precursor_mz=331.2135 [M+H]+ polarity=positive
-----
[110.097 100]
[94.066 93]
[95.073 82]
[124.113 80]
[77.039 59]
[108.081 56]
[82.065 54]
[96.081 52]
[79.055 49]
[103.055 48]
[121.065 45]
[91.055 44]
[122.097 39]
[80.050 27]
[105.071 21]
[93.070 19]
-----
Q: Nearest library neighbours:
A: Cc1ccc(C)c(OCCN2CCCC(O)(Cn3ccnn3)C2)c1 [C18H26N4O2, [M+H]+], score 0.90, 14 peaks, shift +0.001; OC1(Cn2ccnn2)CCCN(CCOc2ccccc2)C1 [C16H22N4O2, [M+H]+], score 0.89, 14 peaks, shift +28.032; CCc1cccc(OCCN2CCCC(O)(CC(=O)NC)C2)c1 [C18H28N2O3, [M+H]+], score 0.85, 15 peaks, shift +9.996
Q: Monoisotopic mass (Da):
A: 330.2056
Q: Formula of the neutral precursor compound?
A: C18H26N4O2
Q: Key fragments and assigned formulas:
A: 124.113 C8H14N+; 110.097 C7H12N+; 95.073 C6H9N+; 94.066 C6H8N+; 77.039 C6H5+
Q: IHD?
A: 8
Q: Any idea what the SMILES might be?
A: OC1(Cn2ccnn2)CCCN(CCOc2cccc(CC)c2)C1
Q: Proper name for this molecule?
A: 1-[2-(3-ethylphenoxy)ethyl]-3-[(1H-1,2,3-triazol-1-yl)methyl]piperidin-3-ol
Q: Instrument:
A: Bruker timsTOF Pro 2
Q: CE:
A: 60 eV
Q: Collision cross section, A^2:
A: 180.0
